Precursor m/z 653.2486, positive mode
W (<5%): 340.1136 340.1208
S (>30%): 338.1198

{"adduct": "[2M+Na]+", "formula": "C18H21NO2S", "instrument": "Bruker timsTOF Pro 2", "collision_energy": "20 eV", "ccs": "242.7"}
